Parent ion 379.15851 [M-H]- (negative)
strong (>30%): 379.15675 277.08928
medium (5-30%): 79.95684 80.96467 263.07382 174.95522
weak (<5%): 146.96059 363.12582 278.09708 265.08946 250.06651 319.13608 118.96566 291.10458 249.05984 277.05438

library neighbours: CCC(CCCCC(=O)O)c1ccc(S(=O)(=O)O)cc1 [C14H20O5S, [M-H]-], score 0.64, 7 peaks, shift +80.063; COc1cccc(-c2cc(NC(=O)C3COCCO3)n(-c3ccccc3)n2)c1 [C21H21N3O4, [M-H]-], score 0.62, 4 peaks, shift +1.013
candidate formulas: C20H28O5S (+0.1 ppm), C15H26ClF5N2O (+1.1 ppm), C22H25N2O2P (+1.1 ppm), C17H26F2O7 (+3.0 ppm), C22H30Cl2O (-4.2 ppm); 46 CHNOPSFCl formulas within 5 ppm
formula: C20H28O5S
fragments: 277.08928 C15H17O3S-, 263.07382 C14H15O3S-, 80.96467 HO3S-, 79.95684 O3S-
class: Prenol lipids / Diterpenoids
groups: carboxylic acid, sulfonic acid, benzene ring
smiles: CC(C)c1cc2c(cc1S(=O)(=O)O)C1(C)CCCC(C)(C(=O)O)C1CC2
name: Ecabet
instrument: Orbitrap ID-X
collision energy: stepped or merged NCE 20/60/75
